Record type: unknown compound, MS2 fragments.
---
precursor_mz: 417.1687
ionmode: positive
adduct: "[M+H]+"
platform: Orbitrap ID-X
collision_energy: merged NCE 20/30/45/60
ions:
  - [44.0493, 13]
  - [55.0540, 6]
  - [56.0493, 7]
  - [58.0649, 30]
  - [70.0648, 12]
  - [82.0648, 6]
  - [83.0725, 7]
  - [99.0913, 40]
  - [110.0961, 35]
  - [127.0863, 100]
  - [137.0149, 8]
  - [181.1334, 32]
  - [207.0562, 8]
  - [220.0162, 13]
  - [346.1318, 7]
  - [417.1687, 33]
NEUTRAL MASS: 416.1615
FORMULA: C21H25ClN4O3
GROUPS: amide, lactam, tertiary amine, benzene ring, piperidine, aryl chloride
SMILES: CN1CCC(N2CCC(NC(=O)Cc3coc(-c4ccc(Cl)cc4)n3)CC2)C1=O
